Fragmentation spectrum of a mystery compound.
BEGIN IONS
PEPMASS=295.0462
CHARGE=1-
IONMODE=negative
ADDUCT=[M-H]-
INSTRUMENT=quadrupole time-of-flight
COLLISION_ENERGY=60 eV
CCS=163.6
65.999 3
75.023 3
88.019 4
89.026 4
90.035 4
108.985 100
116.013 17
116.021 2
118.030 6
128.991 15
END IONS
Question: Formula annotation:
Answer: C14H11ClF2N2O
Question: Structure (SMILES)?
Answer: NC(=O)c1ccc(NCc2ccc(Cl)c(F)c2)cc1F
